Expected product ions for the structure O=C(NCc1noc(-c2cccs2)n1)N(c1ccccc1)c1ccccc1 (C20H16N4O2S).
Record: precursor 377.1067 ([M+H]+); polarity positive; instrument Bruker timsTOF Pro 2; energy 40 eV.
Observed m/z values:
| m/z | rel. int. |
|---|---|
| 92.0502 | 4 |
| 93.0341 | 7 |
| 110.9905 | 5 |
| 165.0122 | 3 |
| 167.0737 | 6 |
| 168.0817 | 100 |
| 170.0971 | 26 |
| 196.0766 | 32 |
